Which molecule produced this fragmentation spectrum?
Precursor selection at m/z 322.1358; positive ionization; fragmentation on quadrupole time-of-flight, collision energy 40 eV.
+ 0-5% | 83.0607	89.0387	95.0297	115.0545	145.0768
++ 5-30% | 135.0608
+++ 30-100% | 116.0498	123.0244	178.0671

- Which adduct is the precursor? [M+H]+
- Give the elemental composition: C19H16FN3O
- Any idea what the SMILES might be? N#Cc1ccc(CNCCc2coc(-c3ccc(F)cc3)n2)cc1
- Compound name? 4-[({2-[2-(4-fluorophenyl)-1,3-oxazol-4-yl]ethyl}amino)methyl]benzonitrile
